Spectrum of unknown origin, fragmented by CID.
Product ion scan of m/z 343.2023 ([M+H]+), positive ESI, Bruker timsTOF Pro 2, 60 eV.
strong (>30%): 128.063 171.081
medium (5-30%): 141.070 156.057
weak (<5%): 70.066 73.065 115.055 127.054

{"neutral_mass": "342.1943", "precursor_ion": "C20H27N2O3+", "formula": "C20H26N2O3", "smiles": "COc1ccc2cc(CNC(=O)N(CCCCO)C3CC3)ccc2c1", "name": "3-cyclopropyl-3-(4-hydroxybutyl)-1-[(6-methoxynaphthalen-2-yl)methyl]urea"}
